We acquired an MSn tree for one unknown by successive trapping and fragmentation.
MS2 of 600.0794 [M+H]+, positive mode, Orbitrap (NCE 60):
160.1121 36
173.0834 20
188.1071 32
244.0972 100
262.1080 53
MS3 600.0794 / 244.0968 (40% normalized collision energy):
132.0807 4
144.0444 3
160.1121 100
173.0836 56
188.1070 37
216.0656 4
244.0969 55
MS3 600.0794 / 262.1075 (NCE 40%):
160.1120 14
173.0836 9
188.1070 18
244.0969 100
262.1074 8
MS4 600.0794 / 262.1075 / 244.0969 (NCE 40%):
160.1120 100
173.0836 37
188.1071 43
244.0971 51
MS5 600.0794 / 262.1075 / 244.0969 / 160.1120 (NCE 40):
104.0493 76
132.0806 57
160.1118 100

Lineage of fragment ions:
C27H27BrN3O6S+, minus C13H13BrN2O3S gives C14H14NO3+
Elemental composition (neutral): C27H26BrN3O6S. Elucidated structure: CCN(CC)c1ccc2cc(C(=O)N3CCN(C(=O)C4=Cc5c(Br)cccc5S4(=O)=O)CC3)c(=O)oc2c1. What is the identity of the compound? STAT3-IN-3.
